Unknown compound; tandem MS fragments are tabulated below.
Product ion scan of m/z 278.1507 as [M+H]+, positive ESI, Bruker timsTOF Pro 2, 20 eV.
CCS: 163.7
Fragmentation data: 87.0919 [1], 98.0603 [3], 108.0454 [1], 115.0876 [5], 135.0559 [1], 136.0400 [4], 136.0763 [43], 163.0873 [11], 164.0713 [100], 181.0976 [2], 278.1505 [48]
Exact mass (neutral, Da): 277.1426
Ion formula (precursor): C14H20N3O3+
Calculated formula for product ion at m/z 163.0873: C9H11N2O+
Determine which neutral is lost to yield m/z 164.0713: C5H10N2O
Which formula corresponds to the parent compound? C14H19N3O3
Unsaturation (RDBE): 7
Which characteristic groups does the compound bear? amide; lactam; pyridine
Annotated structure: CCOc1cccc(CC(=O)NC2(C)CCNC2=O)n1
